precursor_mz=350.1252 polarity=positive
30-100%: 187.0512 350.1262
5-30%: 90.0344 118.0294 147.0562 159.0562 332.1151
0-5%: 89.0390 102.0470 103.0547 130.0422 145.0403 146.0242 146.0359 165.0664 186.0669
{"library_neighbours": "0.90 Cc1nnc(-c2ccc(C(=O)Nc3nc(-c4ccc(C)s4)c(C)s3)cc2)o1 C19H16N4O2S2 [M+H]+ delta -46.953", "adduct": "[M+H]+", "neutral_mass": "349.1175", "candidate_formulas": "C18H15N5O3 (+1.2 ppm), C10H16F5N5O3 (+1.7 ppm), C11H20FN7OS2 (+7.0 ppm); 76 CHNOPSFCl formulas within 10 ppm", "formula": "C18H15N5O3", "precursor_ion": "C18H16N5O3+", "fragments": "332.1151 C18H14N5O2+; 187.0512 C10H7N2O2+; 159.0562 C9H7N2O+; 147.0562 C8H7N2O+; 118.0294 C7H4NO+; 90.0344 C6H4N+; 89.0390 C7H5+", "smiles": "Cc1nnc(-c2ccc(C(=O)Nc3ncnc4oc(C)c(C)c34)cc2)o1", "instrument": "Bruker timsTOF Pro 2", "collision_energy": "stepped 20/40/60 eV", "ccs": "186.7"}
